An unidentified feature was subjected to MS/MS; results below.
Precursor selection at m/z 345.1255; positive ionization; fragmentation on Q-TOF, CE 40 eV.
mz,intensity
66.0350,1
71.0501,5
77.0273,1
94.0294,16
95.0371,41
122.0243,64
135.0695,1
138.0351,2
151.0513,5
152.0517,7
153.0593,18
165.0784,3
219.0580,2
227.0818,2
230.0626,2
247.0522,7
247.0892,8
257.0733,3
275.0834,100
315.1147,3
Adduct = [M+H]+
Formula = C18H17FN2O4
Smiles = O=C(c1ccnc(OC2CCOC2)c1)N1CCOc2ccc(F)cc21
